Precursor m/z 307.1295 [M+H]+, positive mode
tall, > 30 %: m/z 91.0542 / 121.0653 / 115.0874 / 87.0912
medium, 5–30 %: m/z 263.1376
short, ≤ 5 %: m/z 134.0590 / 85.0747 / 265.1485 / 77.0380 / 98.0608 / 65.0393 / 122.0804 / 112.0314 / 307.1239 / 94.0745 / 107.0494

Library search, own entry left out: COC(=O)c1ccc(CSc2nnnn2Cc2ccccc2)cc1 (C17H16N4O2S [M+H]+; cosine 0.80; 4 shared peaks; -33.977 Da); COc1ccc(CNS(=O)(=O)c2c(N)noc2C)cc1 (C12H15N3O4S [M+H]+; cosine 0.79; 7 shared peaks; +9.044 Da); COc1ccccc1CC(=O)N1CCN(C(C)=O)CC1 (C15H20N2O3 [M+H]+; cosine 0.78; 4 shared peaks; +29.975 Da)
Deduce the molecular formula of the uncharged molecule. C15H18N2O5
What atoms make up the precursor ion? C15H19N2O5+
Product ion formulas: 121.0653 C8H9O+; 115.0874 C5H11N2O+; 91.0542 C7H7+
Do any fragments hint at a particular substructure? 91.0542 = benzyl/tropylium, 77.0380 = phenyl
What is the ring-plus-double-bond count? 8
Proposed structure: COc1ccccc1CC(=O)N1CCN(C(=O)C(=O)O)CC1
Identify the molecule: 2-{4-[2-(2-methoxyphenyl)acetyl]piperazin-1-yl}-2-oxoacetic acid
Instrument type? Bruker timsTOF Pro 2
CE: stepped 20/40/60 eV
CCS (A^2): 170.5
